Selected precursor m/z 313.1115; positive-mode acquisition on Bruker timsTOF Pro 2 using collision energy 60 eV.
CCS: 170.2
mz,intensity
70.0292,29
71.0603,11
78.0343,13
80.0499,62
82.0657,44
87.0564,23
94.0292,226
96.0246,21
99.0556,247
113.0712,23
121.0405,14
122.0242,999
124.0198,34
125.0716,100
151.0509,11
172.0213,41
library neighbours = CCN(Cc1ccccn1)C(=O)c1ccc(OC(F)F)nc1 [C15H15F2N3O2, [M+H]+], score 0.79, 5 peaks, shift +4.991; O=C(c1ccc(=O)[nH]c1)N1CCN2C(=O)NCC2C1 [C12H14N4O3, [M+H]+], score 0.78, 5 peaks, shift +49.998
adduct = [M+H]+
formula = C13H14F2N4O3
fragments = 172.0213 C7H4F2NO2+, 124.0198 C6H3FNO+, 99.0556 C4H7N2O+, 94.0292 C5H4NO+, 82.0657 C5H8N+, 80.0499 C5H6N+
smiles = FC(F)Oc1ccc(C(=O)N2CC(N3CCNC3=O)C2)cn1
